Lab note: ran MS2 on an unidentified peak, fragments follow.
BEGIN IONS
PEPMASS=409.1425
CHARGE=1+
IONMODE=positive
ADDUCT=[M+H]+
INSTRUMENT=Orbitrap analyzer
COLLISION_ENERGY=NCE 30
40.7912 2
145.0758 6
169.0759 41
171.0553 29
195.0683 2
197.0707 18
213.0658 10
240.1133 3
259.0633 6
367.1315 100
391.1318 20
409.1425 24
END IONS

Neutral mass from [M+H]+: 409.1425 - 1.0073 = 408.1352 Da.
Taking C22H21ClN4O2 from the 95 candidates at 5 ppm (-0.2 ppm error, RDBE 14).
Diagnostic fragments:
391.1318 C22H20ClN4O+, loss of water (H2O)
367.1315 C20H20ClN4O+, loss of ketene (C2H2O)
240.1133 C14H14N3O+, loss of C8H8ClNO
213.0658 C12H9N2O2+, loss of C10H13ClN2
197.0707 C12H9N2O+, loss of C10H13ClN2O
171.0553 C10H7N2O+, loss of C12H15ClN2O
169.0759 C11H9N2+, loss of C11H13ClN2O2
145.0758 C9H9N2+, loss of C13H13ClN2O2
Substructures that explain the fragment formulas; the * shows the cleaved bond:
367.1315 *Nc1cccc2c(C(=O)N3CCN(c4ccccc4Cl)CC3)ccnc12
240.1133 *c1cccc2c(C(=O)N3CCN(*)CC3)ccnc12
213.0658 *C(=O)c1ccnc2c(NC(C)=O)cccc12
145.0758 *Nc1cccc2c(*)ccnc12
Name: N-{4-[4-(2-CHLOROPHENYL)PIPERAZINE-1-CARBONYL]QUINOLIN-8-YL}ACETAMIDE; Formula: C22H21ClN4O2; SMILES: CC(=O)Nc1cccc2c(C(=O)N3CCN(c4ccccc4Cl)CC3)ccnc12
